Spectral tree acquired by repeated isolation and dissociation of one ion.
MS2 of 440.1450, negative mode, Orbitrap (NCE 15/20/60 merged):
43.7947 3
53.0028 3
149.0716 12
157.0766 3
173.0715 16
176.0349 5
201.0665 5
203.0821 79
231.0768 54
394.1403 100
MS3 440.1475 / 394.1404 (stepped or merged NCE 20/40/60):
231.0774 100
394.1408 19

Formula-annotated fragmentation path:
C22H22N3O7-, minus CH2O2 gives C21H20N3O5-
Q: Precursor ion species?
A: [M+HCOO]-
Q: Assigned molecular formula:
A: C21H21N3O5
Q: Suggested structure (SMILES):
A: O1CCOc2ccc(N3CC(C(=O)Nc4cnc5c(c4)COCC5)CC3=O)cc21
